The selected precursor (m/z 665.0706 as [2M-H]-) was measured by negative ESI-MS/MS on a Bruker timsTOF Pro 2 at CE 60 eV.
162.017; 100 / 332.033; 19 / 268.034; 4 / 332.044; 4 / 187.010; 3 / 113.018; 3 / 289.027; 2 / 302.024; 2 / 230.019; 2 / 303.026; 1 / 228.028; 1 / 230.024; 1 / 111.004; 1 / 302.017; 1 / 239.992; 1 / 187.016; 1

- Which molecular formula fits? C12H10F3N3O3S
- Molecular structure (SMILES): O=C(Nc1nc(CCO)cs1)c1c[nH]c(=O)c(C(F)(F)F)c1
- Assigned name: N-[4-(2-hydroxyethyl)-1,3-thiazol-2-yl]-6-oxo-5-(trifluoromethyl)-1,6-dihydropyridine-3-carboxamide
